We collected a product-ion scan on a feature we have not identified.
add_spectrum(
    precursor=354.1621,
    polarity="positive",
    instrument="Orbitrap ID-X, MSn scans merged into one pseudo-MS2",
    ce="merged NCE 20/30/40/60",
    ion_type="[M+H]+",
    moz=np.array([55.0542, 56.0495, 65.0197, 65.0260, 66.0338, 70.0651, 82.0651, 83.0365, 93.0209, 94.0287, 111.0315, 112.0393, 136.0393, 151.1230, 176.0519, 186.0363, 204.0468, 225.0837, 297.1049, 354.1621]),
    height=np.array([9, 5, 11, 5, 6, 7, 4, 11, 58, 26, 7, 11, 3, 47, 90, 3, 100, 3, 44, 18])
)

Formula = C17H21F2N3O3
Smiles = O=C(NC1CC1)C1CCCN(C(=O)c2cccc(OCC(F)F)n2)C1
